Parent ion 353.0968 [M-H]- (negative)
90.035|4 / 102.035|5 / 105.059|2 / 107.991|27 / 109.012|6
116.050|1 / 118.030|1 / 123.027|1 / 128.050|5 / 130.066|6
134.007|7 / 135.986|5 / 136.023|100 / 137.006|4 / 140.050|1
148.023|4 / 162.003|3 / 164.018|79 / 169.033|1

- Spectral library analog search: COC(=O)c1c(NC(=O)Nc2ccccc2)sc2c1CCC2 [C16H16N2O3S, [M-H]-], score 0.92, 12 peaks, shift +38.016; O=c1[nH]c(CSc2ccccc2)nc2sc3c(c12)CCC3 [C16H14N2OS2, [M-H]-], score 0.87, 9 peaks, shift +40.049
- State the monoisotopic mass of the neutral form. 354.1038
- What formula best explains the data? C19H18N2O3S
- Identify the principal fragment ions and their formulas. 164.018 C8H6NOS-; 136.023 C7H6NS-; 134.007 C7H4NS-; 130.066 C9H8N-; 107.991 C5H2NS-
- Give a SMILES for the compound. COC(=O)c1c(NC(=O)Cc2c[nH]c3ccccc23)sc2c1CCC2
- Instrument: Bruker timsTOF Pro 2
- Energy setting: 60 eV
- CCS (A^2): 181.7
